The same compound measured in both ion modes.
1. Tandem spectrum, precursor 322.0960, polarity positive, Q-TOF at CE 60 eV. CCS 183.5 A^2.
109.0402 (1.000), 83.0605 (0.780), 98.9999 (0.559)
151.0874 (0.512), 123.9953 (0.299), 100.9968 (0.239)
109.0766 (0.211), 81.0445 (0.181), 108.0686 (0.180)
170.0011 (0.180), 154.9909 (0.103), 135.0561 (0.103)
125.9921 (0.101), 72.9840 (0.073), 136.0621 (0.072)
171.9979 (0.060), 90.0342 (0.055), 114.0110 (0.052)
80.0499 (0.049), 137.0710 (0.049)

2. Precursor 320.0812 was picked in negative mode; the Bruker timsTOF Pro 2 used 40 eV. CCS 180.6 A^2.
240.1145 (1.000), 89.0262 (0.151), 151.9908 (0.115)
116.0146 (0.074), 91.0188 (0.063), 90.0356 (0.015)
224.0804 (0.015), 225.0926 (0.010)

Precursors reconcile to 321.0887 from 322.0960 as [M+H]+; 321.0885 from 320.0812 as [M-H]-.
{"formula": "C15H16ClN3O3", "fragments": "from the [M+H]+ precursor, 151.0874 C8H11N2O+, 123.9953 C6H3ClN+, 109.0766 C6H9N2+, 109.0402 C5H5N2O+, 83.0605 C4H7N2+", "smiles": "CC(C)c1cc(C(=O)Nc2cc(Cl)cc(C(=O)O)c2)n(C)n1"}
